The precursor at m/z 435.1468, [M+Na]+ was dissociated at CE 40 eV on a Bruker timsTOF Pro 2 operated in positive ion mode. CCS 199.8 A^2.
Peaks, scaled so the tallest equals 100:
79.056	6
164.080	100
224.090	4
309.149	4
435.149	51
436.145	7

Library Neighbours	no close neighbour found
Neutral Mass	412.1569
Formula	C21H24N4O3S
Fragments	164.080 C6H11N3NaO+; 79.056 C6H7+
Smiles	CC(C)c1ccc(C(=O)Nc2sccc2C(=O)N2CCN3C(=O)NCC3C2)cc1
